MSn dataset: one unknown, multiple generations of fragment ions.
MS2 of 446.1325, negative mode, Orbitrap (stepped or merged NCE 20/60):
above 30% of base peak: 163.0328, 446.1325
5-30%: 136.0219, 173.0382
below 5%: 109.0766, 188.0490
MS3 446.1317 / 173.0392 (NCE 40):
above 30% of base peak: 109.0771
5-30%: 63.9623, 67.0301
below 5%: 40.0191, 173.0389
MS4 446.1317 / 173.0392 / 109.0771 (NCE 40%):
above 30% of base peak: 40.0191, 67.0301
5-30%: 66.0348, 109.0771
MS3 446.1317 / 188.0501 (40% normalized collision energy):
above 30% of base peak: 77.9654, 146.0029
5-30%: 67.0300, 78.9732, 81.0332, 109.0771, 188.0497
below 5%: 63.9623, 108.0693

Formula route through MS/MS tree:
C20H24N5O3S2-, minus C14H15N3OS gives C6H9N2O2S-, minus O2S gives C6H9N2-
C20H24N5O3S2-, minus C14H14N2OS gives C6H10N3O2S-
Ionization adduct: [M-H]-. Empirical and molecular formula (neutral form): C20H25N5O3S2. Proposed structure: Cc1ccc2nc(NC(=O)C3CCN(S(=O)(=O)c4cn(C(C)C)cn4)CC3)sc2c1. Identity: N-(6-METHYL-1,3-BENZOTHIAZOL-2-YL)-1-{[1-(PROPAN-2-YL)-1H-IMIDAZOL-4-YL]SULFONYL}PIPERIDINE-4-CARBOXAMIDE.
